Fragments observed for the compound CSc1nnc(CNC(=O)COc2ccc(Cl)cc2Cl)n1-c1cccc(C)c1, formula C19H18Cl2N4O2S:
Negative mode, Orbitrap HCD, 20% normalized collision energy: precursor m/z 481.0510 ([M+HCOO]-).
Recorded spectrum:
m/z  abundance
44.998  13
160.955  100
274.064  3
308.023  14
435.043  10
